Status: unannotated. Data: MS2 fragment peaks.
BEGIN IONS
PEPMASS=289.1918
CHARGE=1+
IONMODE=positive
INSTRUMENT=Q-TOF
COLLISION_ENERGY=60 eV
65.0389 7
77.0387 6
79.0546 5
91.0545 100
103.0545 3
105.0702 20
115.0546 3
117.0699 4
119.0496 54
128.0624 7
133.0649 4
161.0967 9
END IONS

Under [M+H]+, neutral M equals 289.1918 - 1.0073 = 288.1845 Da.
For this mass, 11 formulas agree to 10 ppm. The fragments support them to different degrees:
C10H24N8S +0.2 ppm, 62%
C17H24N2O2 +2.6 ppm, 100%
C12H25ClN6 +5.6 ppm, 36%
C10H21FN8O +7.9 ppm, 69%
C12H22F2N6 -10.0 ppm, 65%
Since C17H24N2O2 explains more fragment intensity than any rival, it was chosen (+2.6 ppm, RDBE 7).
Proposed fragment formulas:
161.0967 C11H13O+, loss of C6H12N2O
119.0496 C8H7O+, loss of C9H18N2O
105.0702 C8H9+, loss of C9H16N2O2
91.0545 C7H7+, loss of C10H18N2O2; benzyl/tropylium
65.0389 C5H5+, loss of C12H20N2O2
Substructures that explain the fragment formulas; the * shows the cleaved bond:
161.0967 *Cc1cccc2c1OC(C)(C)C2
Final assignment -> 1-[(2,2-dimethyl-2,3-dihydro-1-benzofuran-7-yl)methyl]piperidine-3-carboxamide, C17H24N2O2, c1(CN2CCCC(C(N)=O)C2)cccc2c1OC(C)(C)C2
Stereochemistry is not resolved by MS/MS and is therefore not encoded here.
